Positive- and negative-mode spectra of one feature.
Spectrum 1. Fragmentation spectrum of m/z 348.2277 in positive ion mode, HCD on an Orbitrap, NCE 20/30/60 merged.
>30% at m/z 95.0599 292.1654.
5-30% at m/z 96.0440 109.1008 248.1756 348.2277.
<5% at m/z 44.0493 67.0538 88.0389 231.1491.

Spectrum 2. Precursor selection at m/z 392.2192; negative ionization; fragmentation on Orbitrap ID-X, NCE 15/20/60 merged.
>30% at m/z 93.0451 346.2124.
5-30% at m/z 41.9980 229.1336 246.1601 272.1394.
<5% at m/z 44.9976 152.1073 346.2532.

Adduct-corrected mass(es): 347.2204 from 348.2277 as [M+H]+; 347.2210 from 392.2192 as [M+HCOO]-.
{"formula": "C19H29N3O3", "fragments": "from the [M+H]+ precursor, 292.1654 C15H22N3O3+; 248.1756 C14H22N3O+; 109.1008 C8H13+; 96.0440 C5H6NO+; 95.0599 C5H7N2+", "smiles": "CC(NC(=O)OC(C)(C)C)C1CCC(C(=O)Nc2ccncc2)CC1"}
